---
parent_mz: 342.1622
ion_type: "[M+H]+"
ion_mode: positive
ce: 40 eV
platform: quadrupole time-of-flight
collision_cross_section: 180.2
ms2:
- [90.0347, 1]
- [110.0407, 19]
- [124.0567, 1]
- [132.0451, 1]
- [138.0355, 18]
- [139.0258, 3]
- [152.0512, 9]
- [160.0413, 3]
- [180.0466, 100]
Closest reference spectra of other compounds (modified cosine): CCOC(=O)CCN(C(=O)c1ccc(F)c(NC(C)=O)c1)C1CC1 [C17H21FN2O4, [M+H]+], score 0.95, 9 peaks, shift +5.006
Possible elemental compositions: C17H25FNO3P (-2.0 ppm), C19H20FN3O2 (+2.8 ppm), C15H29Cl2NO3 (+7.3 ppm), C12H25F2N5S2 (+8.7 ppm), C18H28ClNOS (-9.1 ppm); 44 CHNOPSFCl formulas within 10 ppm
Identify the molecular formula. C19H20FN3O2
Unsaturation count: 11
Report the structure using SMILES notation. CC(=O)Nc1cc(C(=O)N2CCC(Nc3ccccc3)C2)ccc1F
